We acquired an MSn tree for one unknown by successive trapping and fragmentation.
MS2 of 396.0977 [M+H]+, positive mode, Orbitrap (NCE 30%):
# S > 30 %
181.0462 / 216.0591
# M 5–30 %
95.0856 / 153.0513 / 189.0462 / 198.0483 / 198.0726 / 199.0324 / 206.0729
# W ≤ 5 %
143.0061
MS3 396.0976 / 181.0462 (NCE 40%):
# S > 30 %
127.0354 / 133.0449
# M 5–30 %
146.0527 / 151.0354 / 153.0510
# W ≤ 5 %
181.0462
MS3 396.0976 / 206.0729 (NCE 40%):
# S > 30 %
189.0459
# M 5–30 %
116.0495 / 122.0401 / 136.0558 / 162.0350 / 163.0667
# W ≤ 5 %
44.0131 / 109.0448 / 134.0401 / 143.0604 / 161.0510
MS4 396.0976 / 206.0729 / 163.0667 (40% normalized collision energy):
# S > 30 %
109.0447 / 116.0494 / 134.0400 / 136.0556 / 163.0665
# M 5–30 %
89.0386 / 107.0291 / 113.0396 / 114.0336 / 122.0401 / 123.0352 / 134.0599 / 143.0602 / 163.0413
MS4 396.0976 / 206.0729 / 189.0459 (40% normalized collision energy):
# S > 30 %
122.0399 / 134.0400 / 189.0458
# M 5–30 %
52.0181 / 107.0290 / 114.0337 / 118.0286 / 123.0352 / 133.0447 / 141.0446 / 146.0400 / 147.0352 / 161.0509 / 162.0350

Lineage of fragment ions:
C20H18ClF3NO2+, minus C10H11ClFNO gives C10H7F2O+
C20H18ClF3NO2+, minus C8H5F3O2 gives C12H13ClN+, minus H3N gives C12H10Cl+
Question: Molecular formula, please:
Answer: C20H17ClF3NO2
Question: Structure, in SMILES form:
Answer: O=C(NC1CCOC1c1ccc(Cl)c(F)c1)C1CC1c1c(F)cccc1F
